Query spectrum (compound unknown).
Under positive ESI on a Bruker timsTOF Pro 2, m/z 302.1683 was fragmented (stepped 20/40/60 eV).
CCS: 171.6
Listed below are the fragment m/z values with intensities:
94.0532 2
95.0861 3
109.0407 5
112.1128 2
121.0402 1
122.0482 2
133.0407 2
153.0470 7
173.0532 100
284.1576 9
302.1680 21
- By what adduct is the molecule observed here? [M+H]+
- Suggest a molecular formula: C14H21F2N3O2
- Translate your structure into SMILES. n1(CC(F)F)cc(C(=O)NCC2CCC(C)(C)O2)c(C)n1
